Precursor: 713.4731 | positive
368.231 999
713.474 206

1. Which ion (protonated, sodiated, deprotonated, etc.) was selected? [2M+Na]+
2. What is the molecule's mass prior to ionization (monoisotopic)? 345.2416
3. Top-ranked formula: C20H31N3O2
4. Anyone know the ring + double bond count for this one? 7
5. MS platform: Bruker timsTOF Pro 2
6. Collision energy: 20 eV
7. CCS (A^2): 268.0
